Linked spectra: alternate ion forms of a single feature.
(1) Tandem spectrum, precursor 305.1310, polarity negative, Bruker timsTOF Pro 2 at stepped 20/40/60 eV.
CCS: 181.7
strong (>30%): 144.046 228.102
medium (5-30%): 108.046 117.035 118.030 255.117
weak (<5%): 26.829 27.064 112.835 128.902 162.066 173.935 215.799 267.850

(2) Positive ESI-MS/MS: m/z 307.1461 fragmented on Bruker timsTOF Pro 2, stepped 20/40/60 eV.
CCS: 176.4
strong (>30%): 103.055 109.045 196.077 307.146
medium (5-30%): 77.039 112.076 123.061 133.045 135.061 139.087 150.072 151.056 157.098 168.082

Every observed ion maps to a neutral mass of 306.1383 from 305.1310 as [M-H]-, 306.1388 from 307.1461 as [M+H]+.
Top-ranked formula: C16H19FN2O3
Which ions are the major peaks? from the [M-H]- precursor, 228.102 C14H14NO2-; 144.046 C9H6NO-; 108.046 C6H6NO-
Identify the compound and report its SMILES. CC1CC(=O)NC(C(=O)NC2(c3ccccc3F)COC2)C1
